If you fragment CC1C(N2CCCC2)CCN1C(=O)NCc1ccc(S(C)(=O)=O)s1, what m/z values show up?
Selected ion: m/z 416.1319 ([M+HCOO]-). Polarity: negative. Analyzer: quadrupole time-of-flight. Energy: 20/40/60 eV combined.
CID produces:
strong (>30%): 160.974 [C5H5O2S2-] 370.127 [C16H24N3O3S2-]
medium (5-30%): 80.981 [C4HS-]
weak (<5%): 78.987 [CH3O2S-] 290.131 [C15H20N3OS-]
